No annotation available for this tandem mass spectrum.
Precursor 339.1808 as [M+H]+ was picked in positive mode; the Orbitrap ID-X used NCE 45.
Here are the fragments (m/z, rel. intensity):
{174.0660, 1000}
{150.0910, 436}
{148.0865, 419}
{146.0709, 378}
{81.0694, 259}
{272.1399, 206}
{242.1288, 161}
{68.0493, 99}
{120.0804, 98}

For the [M+H]+ case the neutral comes to 339.1808 - 1.0073 = 338.1735 Da.
Formula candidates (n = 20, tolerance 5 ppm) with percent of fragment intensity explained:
C14H23ClN8 +0.3 ppm, 79%
C19H22N4O2 -2.2 ppm, 88%
C12H19FN10O +2.3 ppm, 88%
Equal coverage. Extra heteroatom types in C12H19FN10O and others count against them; C19H22N4O2 stands (-2.2 ppm, RDBE 11).
Fragment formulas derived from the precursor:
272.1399 C15H18N3O2+, loss of C4H5N
242.1288 C14H16N3O+, loss of C5H7NO
174.0660 C9H8N3O+, loss of C10H15NO
150.0910 C9H12NO+, loss of C10H11N3O
148.0865 C8H10N3+, loss of C11H13NO2
146.0709 C8H8N3+, loss of C11H15NO2
81.0694 C6H9+, loss of C13H14N4O2
Parts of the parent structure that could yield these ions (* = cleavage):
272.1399 *C1(CC(=O)Nc2ccc3nc(C)[nH]c3c2)CCOCC1
174.0660 *C(=O)Nc1ccc2nc(C)[nH]c2c1
150.0910 *C1(n2cccc2)CCOCC1
148.0865 *Nc1ccc2nc(C)[nH]c2c1
With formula C19H22N4O2, the structure that explains the spectrum is Cc1nc2ccc(NC(=O)CC3(n4cccc4)CCOCC3)cc2[nH]1.
